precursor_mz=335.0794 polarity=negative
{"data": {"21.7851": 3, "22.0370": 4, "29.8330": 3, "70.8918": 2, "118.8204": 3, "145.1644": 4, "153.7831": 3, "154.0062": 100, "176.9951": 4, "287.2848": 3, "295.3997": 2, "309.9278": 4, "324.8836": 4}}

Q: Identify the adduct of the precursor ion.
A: [M-H]-
Q: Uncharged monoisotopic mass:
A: 336.0877
Q: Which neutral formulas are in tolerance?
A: C14H13FN4O5 (-1.0 ppm), C15H17N2O5P (-2.5 ppm), C16H17ClN2O4 (-3.0 ppm), C8H19Cl2FN6O3 (-3.9 ppm), C7H13ClF4N8O (+8.9 ppm); 94 CHNOPSFCl formulas within 10 ppm
Q: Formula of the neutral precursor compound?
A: C16H17ClN2O4
Q: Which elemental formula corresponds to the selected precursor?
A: C16H16ClN2O4-
Q: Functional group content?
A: carboxylic acid; amide; methoxy; benzene ring; aryl chloride
Q: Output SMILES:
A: COc1ccc(C(NC(=O)c2ccc(C)n2C)C(=O)O)cc1Cl
Q: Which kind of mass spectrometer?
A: Bruker timsTOF Pro 2
Q: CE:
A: 60 eV
Q: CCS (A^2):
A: 276.6
